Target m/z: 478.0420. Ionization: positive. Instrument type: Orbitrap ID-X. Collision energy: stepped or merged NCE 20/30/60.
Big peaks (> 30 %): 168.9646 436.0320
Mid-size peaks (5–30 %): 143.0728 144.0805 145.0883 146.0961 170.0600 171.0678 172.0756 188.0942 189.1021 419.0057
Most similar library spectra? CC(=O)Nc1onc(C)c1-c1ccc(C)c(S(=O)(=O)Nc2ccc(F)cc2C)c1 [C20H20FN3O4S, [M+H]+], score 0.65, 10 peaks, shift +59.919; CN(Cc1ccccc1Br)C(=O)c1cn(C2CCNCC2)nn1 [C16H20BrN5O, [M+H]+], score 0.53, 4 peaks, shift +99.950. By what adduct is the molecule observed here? [M+H]+. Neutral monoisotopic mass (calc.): 477.0358. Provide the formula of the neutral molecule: C20H20BrN3O4S. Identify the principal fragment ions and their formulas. 436.0320 C18H19BrN3O3S+, 188.0942 C11H12N2O+, 168.9646 C7H6Br+, 144.0805 C10H10N+, 143.0728 C10H9N+. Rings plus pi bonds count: 12. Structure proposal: CC(=O)Nc1onc(C)c1-c1ccc(C)c(S(=O)(=O)NCc2ccc(Br)cc2)c1. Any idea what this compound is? N-[4-(3-{[(4-BROMOPHENYL)METHYL]SULFAMOYL}-4-METHYLPHENYL)-3-METHYL-1,2-OXAZOL-5-YL]ACETAMIDE.
